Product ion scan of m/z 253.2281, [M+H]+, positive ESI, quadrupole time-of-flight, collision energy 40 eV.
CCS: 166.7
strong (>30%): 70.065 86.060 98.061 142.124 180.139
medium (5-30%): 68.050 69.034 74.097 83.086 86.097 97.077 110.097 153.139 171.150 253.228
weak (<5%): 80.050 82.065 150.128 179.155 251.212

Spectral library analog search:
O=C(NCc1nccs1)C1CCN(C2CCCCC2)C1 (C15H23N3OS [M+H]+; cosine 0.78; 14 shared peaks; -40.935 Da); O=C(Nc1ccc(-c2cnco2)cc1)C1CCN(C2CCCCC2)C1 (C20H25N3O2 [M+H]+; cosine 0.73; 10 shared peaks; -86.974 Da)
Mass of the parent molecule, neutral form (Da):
252.2202
Neutral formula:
C15H28N2O
Major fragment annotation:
180.139 C11H18NO+, 142.124 C8H16NO+, 98.061 C5H8NO+, 86.060 C4H8NO+, 70.065 C4H8N+
Putative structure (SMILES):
CC(C)CNC(=O)C1CCN(C2CCCCC2)C1
Structure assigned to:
1-cyclohexyl-N-(2-methylpropyl)pyrrolidine-3-carboxamide
